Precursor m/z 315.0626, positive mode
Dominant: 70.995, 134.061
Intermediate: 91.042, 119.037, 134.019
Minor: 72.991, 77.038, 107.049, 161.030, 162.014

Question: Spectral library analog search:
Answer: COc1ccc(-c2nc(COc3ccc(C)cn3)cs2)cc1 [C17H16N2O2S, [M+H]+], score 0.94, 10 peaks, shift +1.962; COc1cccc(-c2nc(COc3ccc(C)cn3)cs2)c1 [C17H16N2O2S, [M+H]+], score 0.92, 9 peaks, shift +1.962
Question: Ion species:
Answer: [M+H]+
Question: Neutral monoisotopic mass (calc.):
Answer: 314.0548
Question: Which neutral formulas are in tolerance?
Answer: C16H14N2OS2 (+1.8 ppm), C17H15O2PS (+7.3 ppm), C10H14ClF3N4S (-8.5 ppm); 83 CHNOPSFCl formulas within 10 ppm
Question: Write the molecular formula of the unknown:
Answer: C16H14N2OS2
Question: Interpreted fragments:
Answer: 77.038 C6H5+
Question: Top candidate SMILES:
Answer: COc1ccc(-c2nc(CSc3ccccn3)cs2)cc1
Question: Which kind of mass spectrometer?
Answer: Bruker timsTOF Pro 2
Question: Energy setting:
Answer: 60 eV
Question: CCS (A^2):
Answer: 168.1
